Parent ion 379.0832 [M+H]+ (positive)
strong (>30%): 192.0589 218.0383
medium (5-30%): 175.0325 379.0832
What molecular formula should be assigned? C17H13F3N4OS. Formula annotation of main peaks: 218.0383 C10H8N3OS+, 192.0589 C9H10N3S+, 175.0325 C9H7N2S+. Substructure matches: urea, benzene ring, thiophene, trifluoromethyl. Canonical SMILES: O=C(NCc1nccnc1-c1ccsc1)Nc1ccc(C(F)(F)F)cc1. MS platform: Orbitrap ID-X. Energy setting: NCE 15%.
